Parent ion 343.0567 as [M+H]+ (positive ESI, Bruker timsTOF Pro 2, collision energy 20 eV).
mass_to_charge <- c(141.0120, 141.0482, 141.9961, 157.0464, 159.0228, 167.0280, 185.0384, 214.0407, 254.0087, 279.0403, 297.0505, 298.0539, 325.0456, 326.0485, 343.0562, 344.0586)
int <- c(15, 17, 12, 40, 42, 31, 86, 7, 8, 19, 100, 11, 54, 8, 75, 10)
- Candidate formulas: C16H16ClFO3S (+0.4 ppm), C14H12F2N2O4S (+2.5 ppm), C11H10F4N2O6 (+5.6 ppm), C15H11N4O4P (-6.9 ppm), C10H15ClN2O9 (+8.2 ppm); 129 CHNOPSFCl formulas within 10 ppm
- Neutral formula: C14H12F2N2O4S
- Main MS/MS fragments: 325.0456 C14H11F2N2O3S+; 297.0505 C13H11F2N2O2S+; 279.0403 C13H9F2N2OS+; 185.0384 C7H9N2O2S+; 157.0464 C8H7F2O+
- Suggested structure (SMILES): CC(Oc1ccc(F)c(F)c1)C(=O)NCc1nc(C(=O)O)cs1
